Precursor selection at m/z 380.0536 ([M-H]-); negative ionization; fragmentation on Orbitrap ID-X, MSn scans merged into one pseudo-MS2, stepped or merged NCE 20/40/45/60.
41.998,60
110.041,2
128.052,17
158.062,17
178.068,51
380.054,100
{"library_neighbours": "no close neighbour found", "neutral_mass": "381.0613", "formula": "C15H18ClF2NO4S", "fragments": "178.068 C7H10F2NO2-; 158.062 C7H9FNO2-; 128.052 C6H7FNO-; 41.998 CNO-", "rdbe": "6", "groups": "amide, sulfonamide, benzene ring, aryl chloride", "smiles": "O=C(NS(=O)(=O)CCc1cccc(Cl)c1)C(F)(F)C1CCOCC1"}
